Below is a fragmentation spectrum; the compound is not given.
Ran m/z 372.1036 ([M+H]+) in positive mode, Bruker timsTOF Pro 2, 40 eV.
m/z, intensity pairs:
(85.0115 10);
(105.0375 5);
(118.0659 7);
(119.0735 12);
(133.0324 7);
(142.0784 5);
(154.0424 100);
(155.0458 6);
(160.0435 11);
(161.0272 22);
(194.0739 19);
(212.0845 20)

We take [M+H]+, so the intact neutral weighs 372.1036 - 1.0073 = 371.0963 Da.
formula_candidates=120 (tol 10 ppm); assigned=C17H22ClNO4S; error=+1.4 ppm; rdbe=7
Annotated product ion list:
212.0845 C11H15ClNO+, loss of C6H8O3S
194.0739 C11H13ClN+, loss of C6H10O4S
161.0272 C6H9O3S+, loss of C11H14ClNO
154.0424 C8H9ClN+, loss of C9H14O4S
119.0735 C8H9N+, loss of C9H14ClO4S
Fragmentation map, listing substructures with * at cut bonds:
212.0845 *N1CC(c2cccc(Cl)c2)OCC1C
161.0272 *C(=O)C1CCCCS1(=O)=O
Everything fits 2-[2-(3-chlorophenyl)-5-methylmorpholine-4-carbonyl]-1lambda6-thiane-1,1-dione, C17H22ClNO4S, SMILES N1(C(=O)C2CCCCS2(=O)=O)CC(c2cccc(Cl)c2)OCC1C.
